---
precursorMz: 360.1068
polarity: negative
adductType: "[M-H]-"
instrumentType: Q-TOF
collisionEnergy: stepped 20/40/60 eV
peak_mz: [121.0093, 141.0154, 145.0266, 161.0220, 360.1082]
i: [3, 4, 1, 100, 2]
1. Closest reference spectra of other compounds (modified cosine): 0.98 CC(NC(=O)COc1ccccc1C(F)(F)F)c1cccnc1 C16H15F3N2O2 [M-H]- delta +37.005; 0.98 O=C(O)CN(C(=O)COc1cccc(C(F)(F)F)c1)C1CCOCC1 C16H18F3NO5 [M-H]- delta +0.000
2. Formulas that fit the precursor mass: C9H18F3N7O3S (-0.9 ppm), C16H18F3NO5 (+1.0 ppm), C18H19NO7 (-5.7 ppm), C22H16FNO3 (+7.4 ppm), C11H16F5N5O3 (-9.0 ppm); 92 CHNOPSFCl formulas within 10 ppm
3. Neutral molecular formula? C16H18F3NO5
4. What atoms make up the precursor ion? C16H17F3NO5-
5. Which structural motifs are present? carboxylic acid; amide; benzene ring; trifluoromethyl
6. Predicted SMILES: C(=O)(O)CN(C(=O)COc1ccc(C(F)(F)F)cc1)C1CCOCC1
